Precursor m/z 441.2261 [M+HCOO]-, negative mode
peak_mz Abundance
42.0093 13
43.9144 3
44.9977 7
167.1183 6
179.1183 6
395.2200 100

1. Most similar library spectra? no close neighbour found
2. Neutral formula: C21H28N6O2
3. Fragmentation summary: 395.2200 C21H27N6O2-; 179.1183 C10H15N2O-; 167.1183 C9H15N2O-
4. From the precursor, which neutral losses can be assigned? CH2O2 (formic acid from the adduct) to 395.2200
5. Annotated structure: O=C(CCc1ccccc1)N1CCC(NC(=O)C2CCc3nnnn3CC2)CC1
6. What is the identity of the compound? N-[1-(3-phenylpropanoyl)piperidin-4-yl]-5H,6H,7H,8H,9H-[1,2,3,4]tetrazolo[1,5-a]azepine-7-carboxamide
7. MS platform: Orbitrap ID-X, MSn scans merged into one pseudo-MS2
8. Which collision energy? merged NCE 15/20/40/60
